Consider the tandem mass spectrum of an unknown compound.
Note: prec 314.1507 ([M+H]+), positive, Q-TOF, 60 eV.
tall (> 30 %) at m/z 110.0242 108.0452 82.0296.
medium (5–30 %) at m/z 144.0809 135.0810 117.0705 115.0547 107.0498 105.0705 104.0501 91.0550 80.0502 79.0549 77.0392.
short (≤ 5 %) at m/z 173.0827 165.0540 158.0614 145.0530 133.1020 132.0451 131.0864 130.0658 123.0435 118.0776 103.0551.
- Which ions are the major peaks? 105.0705 C8H9+, 91.0550 C7H7+, 82.0296 C4H4NO+
- Neutral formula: C17H19N3O3
- How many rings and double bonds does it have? 10
- Does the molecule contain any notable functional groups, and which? benzene ring
- Compound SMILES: Cc1ncoc1-c1nnc(COc2ccc(C(C)(C)C)cc2)o1
